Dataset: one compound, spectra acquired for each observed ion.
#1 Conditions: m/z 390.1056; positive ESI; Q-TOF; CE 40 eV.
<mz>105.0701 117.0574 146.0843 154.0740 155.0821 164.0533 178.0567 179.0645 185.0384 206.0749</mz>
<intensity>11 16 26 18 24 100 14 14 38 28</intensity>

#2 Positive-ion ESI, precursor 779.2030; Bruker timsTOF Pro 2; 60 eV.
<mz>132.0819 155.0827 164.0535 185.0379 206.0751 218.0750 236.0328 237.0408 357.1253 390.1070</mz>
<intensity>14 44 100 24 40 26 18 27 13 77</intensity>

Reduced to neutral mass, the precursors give 389.0983 from 390.1056 as [M+H]+, 389.0979 from 779.2030 as [2M+H]+.
{"formula": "C17H19N5O2S2", "fragments": "from the [M+H]+ precursor, 206.0749 C10H12N3S+, 155.0821 C7H11N2O2+, 105.0701 C8H9+", "smiles": "Cc1cccc(Nc2nnc(SCc3cc(=O)n(C)c(=O)n3C)s2)c1C"}
